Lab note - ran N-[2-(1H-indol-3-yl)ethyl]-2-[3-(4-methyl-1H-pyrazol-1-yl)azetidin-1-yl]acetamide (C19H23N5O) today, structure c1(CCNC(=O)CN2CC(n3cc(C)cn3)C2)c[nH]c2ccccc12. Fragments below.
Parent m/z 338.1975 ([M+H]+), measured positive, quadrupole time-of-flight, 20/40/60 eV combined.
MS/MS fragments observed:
115.0549 5
117.0705 9
127.0548 6
139.0874 6
143.0735 11
144.0813 100
156.0814 6
168.1139 10
256.1453 15
338.1984 73
Ion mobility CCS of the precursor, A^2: 179.1
